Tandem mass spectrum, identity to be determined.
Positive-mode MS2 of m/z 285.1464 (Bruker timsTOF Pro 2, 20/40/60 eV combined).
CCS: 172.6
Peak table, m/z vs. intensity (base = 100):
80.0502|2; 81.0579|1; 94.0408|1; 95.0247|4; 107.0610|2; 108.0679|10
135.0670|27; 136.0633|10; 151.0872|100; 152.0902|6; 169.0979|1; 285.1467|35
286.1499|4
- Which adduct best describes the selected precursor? [M+H]+
- Neutral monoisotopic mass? 284.1386
- What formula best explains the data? C14H16N6O
- Which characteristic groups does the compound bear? amide; pyrazole; pyrimidine
- Which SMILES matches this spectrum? CC(C)(C)c1cc(C(=O)Nc2ccnc3ccnn23)[nH]n1
